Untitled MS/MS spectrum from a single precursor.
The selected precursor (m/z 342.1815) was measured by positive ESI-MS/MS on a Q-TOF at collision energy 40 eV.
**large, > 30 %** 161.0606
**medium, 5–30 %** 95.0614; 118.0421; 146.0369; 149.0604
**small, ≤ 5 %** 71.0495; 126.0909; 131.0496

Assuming [M+H]+, what neutral mass results? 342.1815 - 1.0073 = 341.1742 Da.
42 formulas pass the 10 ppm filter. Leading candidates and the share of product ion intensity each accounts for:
C19H23N3O3 +0.8 ppm, 100%
C12H23N9OS -1.2 ppm, 100%
C16H24FN3O4 -2.5 ppm, 100%
C14H24ClN7O +3.3 ppm, 100%
C13H24N7O2P +3.9 ppm, 100%
Fragment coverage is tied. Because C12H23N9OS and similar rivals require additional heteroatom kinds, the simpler C19H23N3O3 is chosen (+0.8 ppm; RDBE 10).
With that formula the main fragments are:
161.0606 C10H9O2+, loss of C9H15N3O
149.0604 C9H9O2+, loss of C10H15N3O
95.0614 C5H7N2+, loss of C14H17NO3
The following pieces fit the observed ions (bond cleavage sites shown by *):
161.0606 *Cc1cc2cc(OC)ccc2o1
149.0604 *c1cc2cc(OC)ccc2o1
95.0614 *C(*)c1cnn(C)c1
Note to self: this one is COc1ccc2oc(CNC3CCCOC3c3cnn(C)c3)cc2c1, C19H23N3O3.
